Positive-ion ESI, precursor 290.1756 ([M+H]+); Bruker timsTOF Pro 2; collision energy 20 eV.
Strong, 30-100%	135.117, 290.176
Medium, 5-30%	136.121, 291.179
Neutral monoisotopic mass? 289.1678
Which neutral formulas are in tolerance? C10H23N7OS (-0.5 ppm), C17H23NO3 (+1.8 ppm), C15H20FN5 (-6.7 ppm), C10H20FN7O2 (+7.2 ppm); 11 CHNOPSFCl formulas within 10 ppm
So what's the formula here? C17H23NO3
Anyone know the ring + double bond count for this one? 7
Annotation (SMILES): COCc1ccc(C(=O)NC23CC4CC(CC(C4)C2)C3)o1
